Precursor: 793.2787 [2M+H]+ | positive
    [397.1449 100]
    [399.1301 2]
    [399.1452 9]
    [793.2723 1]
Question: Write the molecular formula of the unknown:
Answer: C18H24N2O6S
Question: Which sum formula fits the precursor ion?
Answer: C36H49N4O12S2+
Question: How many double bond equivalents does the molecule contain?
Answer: 8
Question: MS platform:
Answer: Bruker timsTOF Pro 2
Question: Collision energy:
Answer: 20 eV
Question: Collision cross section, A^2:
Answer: 271.2
